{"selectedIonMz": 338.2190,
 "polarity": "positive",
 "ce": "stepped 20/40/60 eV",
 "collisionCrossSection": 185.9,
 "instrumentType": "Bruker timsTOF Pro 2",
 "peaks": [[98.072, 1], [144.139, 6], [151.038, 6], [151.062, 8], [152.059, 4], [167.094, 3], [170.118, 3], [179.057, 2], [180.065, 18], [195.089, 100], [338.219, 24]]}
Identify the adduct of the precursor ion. [M+H]+
Give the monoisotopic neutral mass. 337.2114
Formula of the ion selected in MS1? C16H28N5O3+
Main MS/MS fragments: 195.089 C8H11N4O2+; 167.094 C7H11N4O+; 151.062 C6H7N4O+; 144.139 C8H18NO+
Label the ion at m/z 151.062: C6H7N4O+
Product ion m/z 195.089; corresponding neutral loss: C8H17NO
Top-ranked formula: C16H27N5O3
What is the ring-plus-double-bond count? 6
Which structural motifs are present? methoxy; aniline nitrogen; urea; morpholine; pyrimidine
Which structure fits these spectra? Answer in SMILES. COc1ncnc(N(C)C)c1NC(=O)N1CCOC(C(C)(C)C)C1
